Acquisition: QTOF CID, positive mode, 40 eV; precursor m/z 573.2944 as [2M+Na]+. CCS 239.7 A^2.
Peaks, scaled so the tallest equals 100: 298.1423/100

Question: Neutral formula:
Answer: C16H21NO3
Question: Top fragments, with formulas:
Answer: 298.1423 C16H21NNaO3+
